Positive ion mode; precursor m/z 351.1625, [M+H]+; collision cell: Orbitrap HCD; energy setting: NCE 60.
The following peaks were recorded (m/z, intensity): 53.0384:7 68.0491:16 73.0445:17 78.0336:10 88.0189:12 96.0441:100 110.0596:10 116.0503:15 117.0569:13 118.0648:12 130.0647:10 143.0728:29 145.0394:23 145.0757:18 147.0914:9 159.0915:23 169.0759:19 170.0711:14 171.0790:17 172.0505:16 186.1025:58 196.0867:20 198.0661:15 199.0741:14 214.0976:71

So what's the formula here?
C17H20F2N4O2
Deduced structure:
CC(C)c1c(C(=O)N2CCC(OC(F)F)C2)cnn1-c1ccccn1
